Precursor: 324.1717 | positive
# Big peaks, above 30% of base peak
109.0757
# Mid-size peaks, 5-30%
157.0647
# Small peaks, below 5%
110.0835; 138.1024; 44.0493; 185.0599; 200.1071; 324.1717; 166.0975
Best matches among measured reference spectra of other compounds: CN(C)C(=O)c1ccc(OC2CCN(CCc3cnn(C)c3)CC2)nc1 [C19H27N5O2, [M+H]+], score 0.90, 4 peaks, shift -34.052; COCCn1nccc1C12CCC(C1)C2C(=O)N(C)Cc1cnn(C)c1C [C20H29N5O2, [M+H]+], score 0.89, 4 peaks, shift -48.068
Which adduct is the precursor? [M+H]+
Neutral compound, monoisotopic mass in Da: 323.1634
Formulas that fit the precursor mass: C12H21N9S (+1.1 ppm), C10H23FN7O2P (+2.9 ppm), C19H21N3O2 (+3.2 ppm); 14 CHNOPSFCl formulas within 5 ppm
Formula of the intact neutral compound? C19H21N3O2
Groups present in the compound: amide, benzene ring, pyrazole
SMILES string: Cc1nn(C)cc1CN(C)C(=O)COc1ccc2ccccc2c1
Which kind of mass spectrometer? Orbitrap ID-X
Collision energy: NCE 30
